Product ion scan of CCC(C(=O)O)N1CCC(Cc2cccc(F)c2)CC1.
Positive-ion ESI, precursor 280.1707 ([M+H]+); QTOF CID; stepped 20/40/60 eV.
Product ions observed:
big peaks (above 30% of base peak): 234.1662 [C15H21FN+]	280.1716 [C16H23FNO2+]. mid-size peaks (5-30%): 109.0456 [C7H6F+]	110.0973 [C7H12N+]	135.0610 [C9H8F+]. small peaks (below 5%): 98.0972 [C6H12N+]	124.1129 [C8H14N+]	192.1192 [C12H15FN+].
CCS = 168.2
